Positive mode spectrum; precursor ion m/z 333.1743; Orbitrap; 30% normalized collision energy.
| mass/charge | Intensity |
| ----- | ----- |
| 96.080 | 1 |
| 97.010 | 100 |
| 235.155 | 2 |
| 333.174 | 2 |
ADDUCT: [M+H]+
FORMULA: C17H24N4OS
SMILES: Cc1cc(C(=O)NCC2CCN(Cc3cccs3)CC2)n(C)n1
